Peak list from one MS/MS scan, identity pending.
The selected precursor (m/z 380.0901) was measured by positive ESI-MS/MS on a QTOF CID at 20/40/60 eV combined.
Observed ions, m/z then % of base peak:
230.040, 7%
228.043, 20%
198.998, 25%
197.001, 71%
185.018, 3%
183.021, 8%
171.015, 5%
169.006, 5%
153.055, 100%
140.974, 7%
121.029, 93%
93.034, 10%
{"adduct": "[M+H]+", "formula": "C18H18ClNO6", "smiles": "O1CCOc2cc(C(=O)N(C)Cc3cc(C(=O)OC)c(C)o3)cc(Cl)c21"}
